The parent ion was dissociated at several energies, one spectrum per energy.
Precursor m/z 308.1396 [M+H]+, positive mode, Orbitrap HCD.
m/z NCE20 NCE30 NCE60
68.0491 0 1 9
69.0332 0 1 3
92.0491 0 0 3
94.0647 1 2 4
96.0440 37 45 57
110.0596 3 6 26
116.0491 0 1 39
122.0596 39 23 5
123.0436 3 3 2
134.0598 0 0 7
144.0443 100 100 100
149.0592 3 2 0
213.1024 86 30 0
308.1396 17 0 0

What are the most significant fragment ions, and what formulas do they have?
213.1024 C13H13N2O+, 144.0443 C9H6NO+, 122.0596 C7H8NO+, 116.0491 C8H6N+, 110.0596 C6H8NO+, 96.0440 C5H6NO+
Formula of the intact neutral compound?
C18H17N3O2
Report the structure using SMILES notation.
O=C(c1cc2ccccn2c1)N1CCC(Oc2ccncc2)C1
